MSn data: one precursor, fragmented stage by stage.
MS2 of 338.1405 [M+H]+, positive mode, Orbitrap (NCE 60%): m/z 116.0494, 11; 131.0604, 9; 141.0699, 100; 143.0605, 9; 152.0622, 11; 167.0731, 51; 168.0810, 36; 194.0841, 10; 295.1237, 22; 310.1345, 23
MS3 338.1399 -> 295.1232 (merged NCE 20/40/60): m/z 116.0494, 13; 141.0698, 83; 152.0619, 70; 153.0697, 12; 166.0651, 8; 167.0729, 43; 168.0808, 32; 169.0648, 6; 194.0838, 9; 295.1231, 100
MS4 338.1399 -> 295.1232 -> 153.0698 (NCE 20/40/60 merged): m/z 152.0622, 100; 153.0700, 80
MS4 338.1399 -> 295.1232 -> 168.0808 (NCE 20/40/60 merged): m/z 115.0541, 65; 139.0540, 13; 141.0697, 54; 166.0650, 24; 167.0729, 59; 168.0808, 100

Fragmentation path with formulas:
C21H16N5+ -(HN3)-> C21H15N2+ -(C9H6N2)-> C12H9+
1. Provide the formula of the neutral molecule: C21H15N5
2. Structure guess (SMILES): c1ccc(-c2ccc(-n3nnnc3-c3c[nH]c4ccccc34)cc2)cc1
